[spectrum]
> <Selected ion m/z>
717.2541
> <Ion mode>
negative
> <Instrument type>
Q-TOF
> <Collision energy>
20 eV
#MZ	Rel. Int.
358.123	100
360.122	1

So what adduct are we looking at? [2M-H]-. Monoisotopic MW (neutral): 359.1304. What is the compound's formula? C18H21N3O3S.
